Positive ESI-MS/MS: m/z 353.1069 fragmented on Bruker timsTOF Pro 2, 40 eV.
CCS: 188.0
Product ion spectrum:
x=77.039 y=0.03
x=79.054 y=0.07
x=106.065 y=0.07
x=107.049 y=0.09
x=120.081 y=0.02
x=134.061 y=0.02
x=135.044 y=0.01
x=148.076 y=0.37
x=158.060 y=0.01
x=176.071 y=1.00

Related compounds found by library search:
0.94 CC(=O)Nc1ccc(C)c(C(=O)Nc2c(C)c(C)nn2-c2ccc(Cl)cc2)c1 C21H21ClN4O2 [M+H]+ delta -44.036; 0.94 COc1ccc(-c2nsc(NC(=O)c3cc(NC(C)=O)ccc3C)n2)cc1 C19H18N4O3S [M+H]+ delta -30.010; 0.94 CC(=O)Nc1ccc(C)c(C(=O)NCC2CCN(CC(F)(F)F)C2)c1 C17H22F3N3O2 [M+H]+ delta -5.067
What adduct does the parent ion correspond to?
[M+H]+
Neutral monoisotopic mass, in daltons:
352.0994
Deduce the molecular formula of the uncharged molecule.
C18H16N4O2S
Interpreted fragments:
176.071 C10H10NO2+; 148.076 C9H10NO+; 106.065 C7H8N+; 79.054 C6H7+; 77.039 C6H5+
Which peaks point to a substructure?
77.039 = phenyl
SMILES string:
c1(NC(C)=O)cc(C(=O)Nc2nc(-c3ccccc3)ns2)ccc1C
